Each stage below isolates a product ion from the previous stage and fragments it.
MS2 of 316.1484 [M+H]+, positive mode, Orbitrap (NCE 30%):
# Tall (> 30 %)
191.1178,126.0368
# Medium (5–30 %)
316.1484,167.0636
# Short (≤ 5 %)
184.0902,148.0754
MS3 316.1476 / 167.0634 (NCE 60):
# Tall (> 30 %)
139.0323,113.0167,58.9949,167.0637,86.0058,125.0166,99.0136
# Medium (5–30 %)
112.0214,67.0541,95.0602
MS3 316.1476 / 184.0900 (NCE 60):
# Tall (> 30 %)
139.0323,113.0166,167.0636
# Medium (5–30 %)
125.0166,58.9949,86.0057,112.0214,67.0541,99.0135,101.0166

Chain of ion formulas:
C17H22N3OS+, minus C9H11NO gives C8H11N2S+
1. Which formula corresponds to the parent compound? C17H21N3OS
2. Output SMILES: Cc1nc(C)c(CN2CC3CC(C2)c2cccc(=O)n2C3)s1
